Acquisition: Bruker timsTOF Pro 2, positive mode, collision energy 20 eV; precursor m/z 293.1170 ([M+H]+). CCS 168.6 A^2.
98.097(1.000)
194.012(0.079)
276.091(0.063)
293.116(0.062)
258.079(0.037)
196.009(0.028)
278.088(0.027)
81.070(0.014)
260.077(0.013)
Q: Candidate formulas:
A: C9H14F2N6O3 (+0.6 ppm), C14H17ClN4O (+2.2 ppm), C13H18F2O5 (-8.6 ppm); 40 CHNOPSFCl formulas within 10 ppm
Q: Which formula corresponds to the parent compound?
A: C14H17ClN4O
Q: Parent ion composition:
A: C14H18ClN4O+
Q: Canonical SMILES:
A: NC1(C(=O)Nc2n[nH]c3c(Cl)cccc23)CCCCC1
Q: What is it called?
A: 1-amino-N-(7-chloro-1H-indazol-3-yl)cyclohexane-1-carboxamide
